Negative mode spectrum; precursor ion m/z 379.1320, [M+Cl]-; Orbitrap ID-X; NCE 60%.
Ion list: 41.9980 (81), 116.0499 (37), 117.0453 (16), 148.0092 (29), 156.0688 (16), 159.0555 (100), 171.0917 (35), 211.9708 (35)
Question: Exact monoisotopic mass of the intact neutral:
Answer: 344.1637
Question: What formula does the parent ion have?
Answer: C21H20ClN4O-
Question: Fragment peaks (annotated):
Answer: 171.0917 C11H11N2-, 159.0555 C9H7N2O-, 156.0688 C10H8N2-, 116.0499 C8H6N-, 41.9980 CNO-
Question: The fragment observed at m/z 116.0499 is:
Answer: C8H6N-
Question: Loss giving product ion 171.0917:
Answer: C10H9ClN2O
Question: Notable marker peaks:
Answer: 41.9980 = cyanate
Question: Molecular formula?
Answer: C21H20N4O
Question: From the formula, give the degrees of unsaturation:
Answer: 14
Question: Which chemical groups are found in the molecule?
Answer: amide, benzene ring, indole, pyrazole
Question: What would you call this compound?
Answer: N-{2-[4-(1-methyl-1H-pyrazol-5-yl)phenyl]ethyl}-1H-indole-2-carboxamide
Question: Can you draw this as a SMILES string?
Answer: Cn1nccc1-c1ccc(CCNC(=O)c2cc3ccccc3[nH]2)cc1
